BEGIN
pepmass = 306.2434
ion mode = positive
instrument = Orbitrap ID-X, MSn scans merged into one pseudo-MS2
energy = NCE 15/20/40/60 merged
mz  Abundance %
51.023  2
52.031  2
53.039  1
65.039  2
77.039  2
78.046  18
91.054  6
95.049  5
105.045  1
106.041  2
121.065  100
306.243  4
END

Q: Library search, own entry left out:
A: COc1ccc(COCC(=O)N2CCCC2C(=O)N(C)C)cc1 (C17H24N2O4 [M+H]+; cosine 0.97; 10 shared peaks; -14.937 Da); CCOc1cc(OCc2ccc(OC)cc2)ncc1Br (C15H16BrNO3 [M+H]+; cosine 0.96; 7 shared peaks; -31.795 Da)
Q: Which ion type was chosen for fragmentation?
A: [M+H]+
Q: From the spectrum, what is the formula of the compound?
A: C19H31NO2
Q: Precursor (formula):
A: C19H32NO2+
Q: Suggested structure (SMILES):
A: COc1ccc(CNC2CC(C(C)C)OC(C(C)C)C2)cc1
